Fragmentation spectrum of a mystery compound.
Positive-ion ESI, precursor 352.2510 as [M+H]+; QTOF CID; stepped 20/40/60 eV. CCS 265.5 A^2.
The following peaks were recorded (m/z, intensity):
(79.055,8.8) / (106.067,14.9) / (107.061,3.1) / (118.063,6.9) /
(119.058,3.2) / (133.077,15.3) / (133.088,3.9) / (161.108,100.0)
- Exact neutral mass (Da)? 351.2423
- Which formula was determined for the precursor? C21H30N5+
- Exercise: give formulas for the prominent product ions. 161.108 C10H13N2+; 133.088 C9H11N+; 133.077 C8H9N2+; 106.067 C7H8N+; 79.055 C6H7+
- Any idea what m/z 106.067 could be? C7H8N+
- Neutral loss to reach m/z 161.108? C11H17N3
- Formula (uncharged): C21H29N5
- What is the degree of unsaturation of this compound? 10
- Which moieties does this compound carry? secondary amine, tertiary amine, aniline nitrogen, pyridine, pyrrolidine
- Structure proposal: CN1CCC(CNCc2ccc(N3CCCC3)nc2)C1c1cccnc1
- So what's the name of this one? {[(2R,3S)-1-methyl-2-(pyridin-3-yl)pyrrolidin-3-yl]methyl}({[6-(pyrrolidin-1-yl)pyridin-3-yl]methyl})amine
